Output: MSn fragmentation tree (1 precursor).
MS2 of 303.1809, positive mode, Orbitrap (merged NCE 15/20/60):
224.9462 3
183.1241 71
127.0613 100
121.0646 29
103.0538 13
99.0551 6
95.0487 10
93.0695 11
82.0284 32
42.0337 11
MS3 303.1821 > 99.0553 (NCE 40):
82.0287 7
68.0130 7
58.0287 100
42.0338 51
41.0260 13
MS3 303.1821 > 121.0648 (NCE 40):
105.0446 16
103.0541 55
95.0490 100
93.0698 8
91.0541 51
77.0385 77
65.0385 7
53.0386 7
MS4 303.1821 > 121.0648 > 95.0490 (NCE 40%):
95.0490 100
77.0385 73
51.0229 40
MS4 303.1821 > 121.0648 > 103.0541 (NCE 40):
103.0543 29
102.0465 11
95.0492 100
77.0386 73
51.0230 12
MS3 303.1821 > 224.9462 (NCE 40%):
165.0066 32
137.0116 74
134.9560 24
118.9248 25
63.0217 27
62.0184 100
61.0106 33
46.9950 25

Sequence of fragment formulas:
C16H23N4O2+ -(C8H14N4O)-> C8H9O+ -(C2H2)-> C6H7O+
C16H23N4O2+ -(C8H14N4O)-> C8H9O+ -(H2O)-> C8H7+
Question: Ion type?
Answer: [M+H]+
Question: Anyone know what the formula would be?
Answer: C16H22N4O2
Question: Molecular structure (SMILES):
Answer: CC(c1cccc(O)c1)N(C)C(=O)c1cn(C(C)(C)C)nn1
